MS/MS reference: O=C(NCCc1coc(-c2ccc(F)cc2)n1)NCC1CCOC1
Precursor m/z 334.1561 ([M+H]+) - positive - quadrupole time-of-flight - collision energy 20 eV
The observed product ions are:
ABUNDANT, over 30%: m/z 334.1565 [C17H21FN3O3+]; 233.0724 [C12H10FN2O2+]; 207.0932 [C11H12FN2O+]
LESS ABUNDANT, 5 to 30%: m/z 190.0666 [C11H9FNO+]; 178.0663 [C10H9FNO+]; 102.0916 [C5H12NO+]
CCS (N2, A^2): 178.7
